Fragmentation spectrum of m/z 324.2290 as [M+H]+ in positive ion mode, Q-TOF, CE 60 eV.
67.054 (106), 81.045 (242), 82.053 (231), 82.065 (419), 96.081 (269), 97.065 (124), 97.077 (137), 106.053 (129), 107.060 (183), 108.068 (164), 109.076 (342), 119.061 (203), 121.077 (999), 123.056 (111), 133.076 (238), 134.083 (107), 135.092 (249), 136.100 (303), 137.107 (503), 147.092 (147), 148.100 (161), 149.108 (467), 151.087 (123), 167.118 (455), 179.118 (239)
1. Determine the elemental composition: C17H29N3O3
2. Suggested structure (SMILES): CCn1ccnc1C1OCCC1CNCC1(OC)CCOCC1
